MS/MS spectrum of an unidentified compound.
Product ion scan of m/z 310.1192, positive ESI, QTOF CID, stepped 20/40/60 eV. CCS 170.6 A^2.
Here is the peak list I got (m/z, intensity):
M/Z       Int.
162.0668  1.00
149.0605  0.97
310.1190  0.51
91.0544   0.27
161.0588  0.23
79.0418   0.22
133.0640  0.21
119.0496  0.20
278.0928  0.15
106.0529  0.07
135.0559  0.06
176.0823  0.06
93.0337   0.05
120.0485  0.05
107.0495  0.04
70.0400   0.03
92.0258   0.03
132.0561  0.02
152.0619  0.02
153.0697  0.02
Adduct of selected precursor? [M+H]+
So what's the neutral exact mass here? 309.1113
Peak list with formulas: 162.0668 C8H8N3O+, 149.0605 C9H9O2+, 91.0544 C7H7+
Looking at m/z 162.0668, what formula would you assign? C8H8N3O+
What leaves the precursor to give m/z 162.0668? C9H8O2
Diagnostic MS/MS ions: 91.0544 = benzyl/tropylium
Which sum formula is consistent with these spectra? C17H15N3O3
Canonical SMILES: COC(=O)c1ccccc1COc1cccc(-n2cncn2)c1
